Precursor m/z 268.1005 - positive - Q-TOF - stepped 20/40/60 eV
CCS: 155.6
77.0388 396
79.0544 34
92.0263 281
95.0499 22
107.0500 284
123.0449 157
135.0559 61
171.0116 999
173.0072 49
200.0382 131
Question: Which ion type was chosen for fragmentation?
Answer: [M+H]+
Question: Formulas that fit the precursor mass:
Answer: C13H17NO3S (+1.2 ppm), C10H15F2NO5 (+5.2 ppm), C11H14FN5S (-8.1 ppm), C5H13F4N5O3 (-8.3 ppm), C12H20Cl2FN (-9.2 ppm); 17 CHNOPSFCl formulas within 10 ppm
Question: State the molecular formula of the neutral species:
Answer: C13H17NO3S
Question: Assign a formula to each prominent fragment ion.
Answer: 200.0382 C8H10NO3S+; 171.0116 C7H7O3S+; 107.0500 C7H7O+; 92.0263 C6H4O+; 77.0388 C6H5+
Question: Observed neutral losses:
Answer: C5H8 (isoprene (C5H8)) to 200.0382
Question: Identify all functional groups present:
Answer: methoxy, sulfonamide, benzene ring
Question: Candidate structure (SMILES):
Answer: COc1ccc(S(=O)(=O)N2CC=C(C)CC2)cc1
Question: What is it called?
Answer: 1-(4-methoxybenzenesulfonyl)-4-methyl-1,2,3,6-tetrahydropyridine
